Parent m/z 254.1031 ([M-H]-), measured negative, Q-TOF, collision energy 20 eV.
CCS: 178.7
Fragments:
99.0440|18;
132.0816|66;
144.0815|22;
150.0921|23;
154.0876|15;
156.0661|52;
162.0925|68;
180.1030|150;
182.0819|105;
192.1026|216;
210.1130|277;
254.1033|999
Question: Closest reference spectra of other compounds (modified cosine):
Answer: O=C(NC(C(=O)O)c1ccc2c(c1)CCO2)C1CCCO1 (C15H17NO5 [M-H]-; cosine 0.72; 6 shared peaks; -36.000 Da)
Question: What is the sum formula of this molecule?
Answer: C12H17NO5
Question: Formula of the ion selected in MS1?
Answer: C12H16NO5-
Question: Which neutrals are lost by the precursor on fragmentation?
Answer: CO2 (carbon dioxide) to 210.1130
Question: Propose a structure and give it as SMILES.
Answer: O=C(O)C1CC2OCCC2N1C(=O)C1CCCO1
